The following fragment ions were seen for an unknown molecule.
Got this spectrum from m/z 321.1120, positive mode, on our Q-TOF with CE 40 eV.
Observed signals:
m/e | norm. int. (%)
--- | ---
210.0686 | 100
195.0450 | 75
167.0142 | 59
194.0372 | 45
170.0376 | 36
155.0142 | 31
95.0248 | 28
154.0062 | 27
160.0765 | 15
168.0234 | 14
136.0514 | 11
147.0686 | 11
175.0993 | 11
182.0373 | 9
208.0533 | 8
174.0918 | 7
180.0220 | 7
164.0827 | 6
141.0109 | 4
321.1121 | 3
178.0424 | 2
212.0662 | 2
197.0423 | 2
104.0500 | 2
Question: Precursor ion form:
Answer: [M+H]+
Question: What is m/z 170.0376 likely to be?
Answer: C8H9ClNO+
Question: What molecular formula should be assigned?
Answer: C15H17ClN4O2
Question: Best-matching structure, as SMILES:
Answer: COc1ccc(Cl)cc1N1CCC(NC(=O)c2cc[nH]n2)C1
Question: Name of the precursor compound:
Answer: N-[1-(5-chloro-2-methoxyphenyl)pyrrolidin-3-yl]-1H-pyrazole-3-carboxamide
